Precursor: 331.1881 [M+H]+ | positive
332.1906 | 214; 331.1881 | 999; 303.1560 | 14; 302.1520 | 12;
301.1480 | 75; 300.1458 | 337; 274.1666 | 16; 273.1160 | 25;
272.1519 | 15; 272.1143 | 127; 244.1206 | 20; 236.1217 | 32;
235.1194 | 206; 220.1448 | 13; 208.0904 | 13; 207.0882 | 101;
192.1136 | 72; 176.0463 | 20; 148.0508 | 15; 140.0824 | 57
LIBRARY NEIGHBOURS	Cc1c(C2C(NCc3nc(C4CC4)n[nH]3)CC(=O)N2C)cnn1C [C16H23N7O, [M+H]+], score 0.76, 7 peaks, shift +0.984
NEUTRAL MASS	330.1804
CANDIDATE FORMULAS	C16H22N6O2 (+1.2 ppm), C18H28F2OS (-6.3 ppm), C9H27N6O5P (+8.4 ppm), C14H21F3N6 (+8.6 ppm); 36 CHNOPSFCl formulas within 10 ppm
FORMULA	C16H22N6O2
FRAGMENTS	300.1458 C15H18N5O2+; 272.1143 C13H14N5O2+; 235.1194 C11H15N4O2+; 207.0882 C9H11N4O2+; 192.1136 C10H14N3O+
SMILES	C1(c2cnn(C)c2C)C(Nc2cc(OCC)ncn2)CC(=O)N1C
INSTRUMENT	Bruker timsTOF Pro 2
COLLISION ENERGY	20 eV
CCS	178.3
